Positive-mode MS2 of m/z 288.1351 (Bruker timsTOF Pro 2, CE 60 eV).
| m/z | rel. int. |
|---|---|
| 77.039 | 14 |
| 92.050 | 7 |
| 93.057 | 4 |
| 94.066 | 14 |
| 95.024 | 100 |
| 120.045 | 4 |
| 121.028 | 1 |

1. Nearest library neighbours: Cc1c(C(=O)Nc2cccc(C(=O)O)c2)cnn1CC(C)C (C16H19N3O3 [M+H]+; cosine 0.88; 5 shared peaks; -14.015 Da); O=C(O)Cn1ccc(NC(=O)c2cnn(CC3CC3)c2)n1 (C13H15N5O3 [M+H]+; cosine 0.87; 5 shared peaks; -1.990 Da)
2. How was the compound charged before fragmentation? [M+H]+
3. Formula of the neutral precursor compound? C15H17N3O3
4. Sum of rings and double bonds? 9
5. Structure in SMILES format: CC(C)(C)n1cc(C(=O)Nc2ccc(C(=O)O)cc2)cn1
